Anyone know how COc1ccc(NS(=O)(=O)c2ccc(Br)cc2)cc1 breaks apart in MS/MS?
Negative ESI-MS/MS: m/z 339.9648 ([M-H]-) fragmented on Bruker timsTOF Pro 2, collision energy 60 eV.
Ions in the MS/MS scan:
Mz:78.920 relInt:100
Mz:154.950 relInt:52
Mz:170.944 relInt:4
Mz:218.910 relInt:9
CCS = 168.4
